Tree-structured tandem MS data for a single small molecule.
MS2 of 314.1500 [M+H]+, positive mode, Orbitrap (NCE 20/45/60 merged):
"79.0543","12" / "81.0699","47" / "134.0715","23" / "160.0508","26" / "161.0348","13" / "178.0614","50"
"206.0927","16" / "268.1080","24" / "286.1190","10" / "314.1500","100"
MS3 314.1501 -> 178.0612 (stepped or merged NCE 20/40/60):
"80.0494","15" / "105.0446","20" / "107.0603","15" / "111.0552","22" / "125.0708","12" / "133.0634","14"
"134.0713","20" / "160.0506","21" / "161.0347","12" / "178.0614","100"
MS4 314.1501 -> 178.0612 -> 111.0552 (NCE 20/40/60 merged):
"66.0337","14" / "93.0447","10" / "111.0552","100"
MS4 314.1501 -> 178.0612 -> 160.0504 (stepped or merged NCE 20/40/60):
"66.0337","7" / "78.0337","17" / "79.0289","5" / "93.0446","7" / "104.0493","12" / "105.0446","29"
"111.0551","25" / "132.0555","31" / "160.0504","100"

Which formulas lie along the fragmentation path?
C17H20N3O3+ -(C9H12O)-> C8H8N3O2+ -(H2O)-> C8H6N3O+
Which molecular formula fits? C17H19N3O3
Compound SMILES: CCOC(=O)c1cnn2ccc(NC(=O)C3CC=CCC3)cc12
